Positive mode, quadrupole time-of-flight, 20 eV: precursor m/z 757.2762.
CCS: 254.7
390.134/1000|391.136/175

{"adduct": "[2M+Na]+", "formula": "C19H18FN5O2", "precursor_ion": "C38H36F2N10NaO4+", "fragments": "390.134 C19H18FN5NaO2+"}
